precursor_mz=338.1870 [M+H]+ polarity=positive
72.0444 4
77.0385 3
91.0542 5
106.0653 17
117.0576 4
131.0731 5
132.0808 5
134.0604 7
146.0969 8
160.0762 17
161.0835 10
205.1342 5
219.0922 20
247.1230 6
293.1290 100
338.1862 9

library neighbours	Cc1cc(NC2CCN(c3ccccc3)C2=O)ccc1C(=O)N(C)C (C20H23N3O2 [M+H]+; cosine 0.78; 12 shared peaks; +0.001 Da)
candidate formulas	C17H24FN3O3 (-1.3 ppm), C20H23N3O2 (+2.1 ppm), C19H28ClNO2 (-3.4 ppm), C13H28FN5S2 (+8.0 ppm), C13H28N3O5P (+9.1 ppm); 30 CHNOPSFCl formulas within 10 ppm
formula	C20H23N3O2
neutral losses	C2H7N (dimethylamine or ethylamine) to 293.1290
rdbe	11
smiles	c1cc(C(=O)N(C)C)cc(NC2CCN(c3ccccc3)C2=O)c1C
instrument	Bruker timsTOF Pro 2
collision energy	stepped 20/40/60 eV
ccs	181.9
